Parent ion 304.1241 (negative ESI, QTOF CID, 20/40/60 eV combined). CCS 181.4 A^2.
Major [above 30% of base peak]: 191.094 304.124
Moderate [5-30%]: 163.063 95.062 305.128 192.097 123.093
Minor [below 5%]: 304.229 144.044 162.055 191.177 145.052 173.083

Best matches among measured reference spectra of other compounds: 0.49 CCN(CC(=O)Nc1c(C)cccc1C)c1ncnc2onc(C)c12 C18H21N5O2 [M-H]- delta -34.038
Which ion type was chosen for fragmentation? [M-H]-
Molecule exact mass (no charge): 305.1310
Which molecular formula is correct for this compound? C14H19N5OS
Which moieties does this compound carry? amide; pyrazole
Structure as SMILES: CCn1nc(C)c(C(=O)Nc2nc(C3(C)CC3)ns2)c1C
Putative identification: 1-ethyl-3,5-dimethyl-N-[3-(1-methylcyclopropyl)-1,2,4-thiadiazol-5-yl]-1H-pyrazole-4-carboxamide
